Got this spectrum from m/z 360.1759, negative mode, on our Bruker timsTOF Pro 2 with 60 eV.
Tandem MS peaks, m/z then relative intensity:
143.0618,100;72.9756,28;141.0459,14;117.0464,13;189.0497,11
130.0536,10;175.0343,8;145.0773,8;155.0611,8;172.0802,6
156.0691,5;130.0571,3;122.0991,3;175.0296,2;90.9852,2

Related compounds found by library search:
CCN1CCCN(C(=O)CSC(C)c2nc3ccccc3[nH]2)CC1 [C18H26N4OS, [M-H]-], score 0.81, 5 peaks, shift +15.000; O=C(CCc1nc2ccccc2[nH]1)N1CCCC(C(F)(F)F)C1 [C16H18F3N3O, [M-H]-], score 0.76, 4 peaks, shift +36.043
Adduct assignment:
[M-H]-
Monoisotopic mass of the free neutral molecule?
361.1824
Which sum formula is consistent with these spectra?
C19H27N3O2S
Formula, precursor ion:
C19H26N3O2S-
What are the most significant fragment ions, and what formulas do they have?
143.0618 C9H7N2-, 117.0464 C7H5N2-, 72.9756 C2HOS-
2D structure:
CC(SCC(=O)N(CCO)C1CCCCC1)c1nc2ccccc2[nH]1
